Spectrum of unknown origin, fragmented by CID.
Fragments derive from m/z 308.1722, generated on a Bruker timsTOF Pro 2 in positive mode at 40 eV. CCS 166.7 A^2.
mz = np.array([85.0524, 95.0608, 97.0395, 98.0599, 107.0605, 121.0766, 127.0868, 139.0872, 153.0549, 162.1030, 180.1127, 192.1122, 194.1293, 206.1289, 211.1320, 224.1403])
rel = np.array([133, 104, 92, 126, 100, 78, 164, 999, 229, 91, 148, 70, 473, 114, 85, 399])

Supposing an [M+H]+ ion, M works out to 308.1722 - 1.0073 = 307.1649 Da.
How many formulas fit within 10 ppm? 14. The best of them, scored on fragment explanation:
C14H21N5O3 +1.6 ppm, 70%
C11H22FN5O4 -2.1 ppm, 43%
C12H26N3O4P -3.8 ppm, 36%
C9H22ClN9O +4.4 ppm, 46%
C12H20F3N5O +9.5 ppm, 66%
Best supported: C14H21N5O3, mass error +1.6 ppm, RDBE 7.
Major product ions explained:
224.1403 C11H18N3O2+, loss of C3H4N2O
194.1293 C10H16N3O+, loss of C4H6N2O2
180.1127 C9H14N3O+, loss of C5H8N2O2
139.0872 C7H11N2O+, loss of C7H11N3O2
127.0868 C6H11N2O+, loss of C8H11N3O2
Each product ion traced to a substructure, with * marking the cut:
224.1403 *CNC1CCOC1c1cnn(CCOC)c1
194.1293 *CCn1cc(C2OCCC2NC*)cn1
139.0872 *C(*)c1cnn(CCOC)c1
127.0868 *c1cnn(CCOC)c1
Answer: C14H21N5O3, n1(CCOC)cc(C2OCCC2NCc2nonc2C)cn1
Because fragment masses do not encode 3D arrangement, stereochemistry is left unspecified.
